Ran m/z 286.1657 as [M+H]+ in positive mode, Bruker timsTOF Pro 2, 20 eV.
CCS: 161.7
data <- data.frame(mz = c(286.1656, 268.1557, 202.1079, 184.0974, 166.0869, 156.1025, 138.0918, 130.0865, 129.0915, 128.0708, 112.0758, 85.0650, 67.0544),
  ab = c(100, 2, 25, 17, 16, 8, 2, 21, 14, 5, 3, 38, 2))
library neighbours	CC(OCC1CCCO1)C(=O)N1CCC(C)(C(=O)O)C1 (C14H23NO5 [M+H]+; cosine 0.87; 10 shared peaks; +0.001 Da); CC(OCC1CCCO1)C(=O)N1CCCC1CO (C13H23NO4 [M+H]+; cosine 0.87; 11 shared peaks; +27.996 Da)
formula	C14H23NO5
precursor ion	C14H24NO5+
fragments	202.1079 C9H16NO4+; 184.0974 C9H14NO3+; 166.0869 C9H12NO2+; 130.0865 C6H12NO2+; 85.0650 C5H9O+
smiles	CC(OCC1CCCO1)C(=O)N1CCCC(C(=O)O)C1
